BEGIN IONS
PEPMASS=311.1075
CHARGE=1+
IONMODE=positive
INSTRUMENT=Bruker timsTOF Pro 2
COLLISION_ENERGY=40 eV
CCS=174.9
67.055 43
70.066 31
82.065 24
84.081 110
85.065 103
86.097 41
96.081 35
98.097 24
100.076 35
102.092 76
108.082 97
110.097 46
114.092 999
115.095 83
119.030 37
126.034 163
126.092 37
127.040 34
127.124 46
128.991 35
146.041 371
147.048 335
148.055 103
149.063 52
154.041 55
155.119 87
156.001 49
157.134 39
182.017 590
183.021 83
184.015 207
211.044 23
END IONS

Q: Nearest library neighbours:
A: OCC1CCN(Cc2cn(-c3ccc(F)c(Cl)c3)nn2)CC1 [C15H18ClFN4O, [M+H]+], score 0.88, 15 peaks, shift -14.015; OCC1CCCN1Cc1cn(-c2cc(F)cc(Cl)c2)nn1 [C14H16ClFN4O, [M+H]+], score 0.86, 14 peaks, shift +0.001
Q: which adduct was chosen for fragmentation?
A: [M+H]+
Q: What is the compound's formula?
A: C14H16ClFN4O
Q: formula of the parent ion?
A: C14H17ClFN4O+
Q: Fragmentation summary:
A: 128.991 C6H3ClF+; 114.092 C6H12NO+; 102.092 C5H12NO+; 100.076 C5H10NO+; 86.097 C5H12N+; 85.065 C5H9O+; 84.081 C5H10N+; 67.055 C5H7+
Q: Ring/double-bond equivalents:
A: 8
Q: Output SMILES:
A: OCC1CCCN1Cc1cn(-c2ccc(F)c(Cl)c2)nn1
Q: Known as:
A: [(2S)-1-{[1-(3-chloro-4-fluorophenyl)-1H-1,2,3-triazol-4-yl]methyl}pyrrolidin-2-yl]methanol
